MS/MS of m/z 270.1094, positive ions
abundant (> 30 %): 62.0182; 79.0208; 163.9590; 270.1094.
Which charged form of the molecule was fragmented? [M+Na]+. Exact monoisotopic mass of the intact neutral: 247.1208. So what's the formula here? C14H17NO3. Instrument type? Orbitrap ID-X. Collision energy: NCE 30%.
